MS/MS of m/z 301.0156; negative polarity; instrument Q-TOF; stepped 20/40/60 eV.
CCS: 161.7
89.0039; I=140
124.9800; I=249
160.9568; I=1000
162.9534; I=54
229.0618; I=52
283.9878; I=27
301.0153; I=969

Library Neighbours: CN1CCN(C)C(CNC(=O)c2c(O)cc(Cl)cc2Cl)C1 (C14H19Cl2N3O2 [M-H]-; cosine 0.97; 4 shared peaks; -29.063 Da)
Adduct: [M-H]-
Formula: C12H12Cl2N2O3
Groups: amide, phenol, benzene ring, aryl chloride
Smiles: c1c(Cl)cc(O)c(C(=O)N2CC(CC(N)=O)C2)c1Cl
